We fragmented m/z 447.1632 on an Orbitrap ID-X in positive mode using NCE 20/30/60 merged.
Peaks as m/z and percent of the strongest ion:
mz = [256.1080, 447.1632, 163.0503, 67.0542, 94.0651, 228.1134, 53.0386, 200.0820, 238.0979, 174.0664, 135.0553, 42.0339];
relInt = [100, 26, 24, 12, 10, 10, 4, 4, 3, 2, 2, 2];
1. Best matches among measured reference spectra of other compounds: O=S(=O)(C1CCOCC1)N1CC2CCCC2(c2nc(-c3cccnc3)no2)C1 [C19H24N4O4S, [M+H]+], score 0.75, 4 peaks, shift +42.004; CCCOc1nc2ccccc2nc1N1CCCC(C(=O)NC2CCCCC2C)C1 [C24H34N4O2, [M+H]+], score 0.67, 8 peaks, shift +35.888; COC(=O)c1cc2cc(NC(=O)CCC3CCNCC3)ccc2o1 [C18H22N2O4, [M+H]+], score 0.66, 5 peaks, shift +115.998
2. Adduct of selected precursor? [M+H]+
3. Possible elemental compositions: C18H35ClO6S2 (-1.0 ppm), C22H21F3N4O3 (-1.5 ppm), C17H27N4O8P (-1.6 ppm), C15H28ClFN4O8 (-4.6 ppm); 123 CHNOPSFCl formulas within 5 ppm
4. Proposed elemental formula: C22H21F3N4O3
5. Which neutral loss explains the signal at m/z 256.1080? C8H8F3NO
6. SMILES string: COc1ccc(C(F)(F)F)cc1NC(=O)C1CCCN(c2ccc(-c3ccco3)nn2)C1
